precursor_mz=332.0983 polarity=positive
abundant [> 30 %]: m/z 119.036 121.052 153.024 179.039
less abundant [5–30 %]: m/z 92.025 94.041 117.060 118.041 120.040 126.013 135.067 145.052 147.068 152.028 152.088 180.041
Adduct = [M+H]+
Neutral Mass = 331.0903
Candidate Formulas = C11H17ClF3N3O3 (-0.1 ppm), C15H14FN5OS (+2.2 ppm), C14H16ClF2N3O2 (+3.4 ppm), C10H20F2N3O3PS (-6.3 ppm); 63 CHNOPSFCl formulas within 10 ppm
Formula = C15H14FN5OS
Fragments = 152.088 C9H11FN+
Smiles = Cc1ccc(NC(=O)C(C)Sc2ncnc3[nH]cnc23)c(F)c1
Instrument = Bruker timsTOF Pro 2
Collision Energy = 60 eV
Ccs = 178.6
